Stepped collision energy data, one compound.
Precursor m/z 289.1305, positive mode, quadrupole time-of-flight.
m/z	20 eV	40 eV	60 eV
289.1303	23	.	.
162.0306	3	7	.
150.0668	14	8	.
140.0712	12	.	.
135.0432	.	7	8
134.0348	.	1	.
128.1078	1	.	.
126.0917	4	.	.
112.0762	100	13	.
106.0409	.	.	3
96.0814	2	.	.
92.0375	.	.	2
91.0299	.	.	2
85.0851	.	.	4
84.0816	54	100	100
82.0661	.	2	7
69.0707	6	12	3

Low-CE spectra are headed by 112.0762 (C6H10NO+); high-CE spectra are headed by 84.0816 (C5H10N+).
Which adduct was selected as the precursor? [M+H]+. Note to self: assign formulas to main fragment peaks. 150.0668 C7H8N3O+, 112.0762 C6H10NO+, 84.0816 C5H10N+, 69.0707 C5H9+. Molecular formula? C14H16N4O3. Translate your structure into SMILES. c1(-c2noc(C3(C)CCCNC3=O)n2)cccnc1OC.
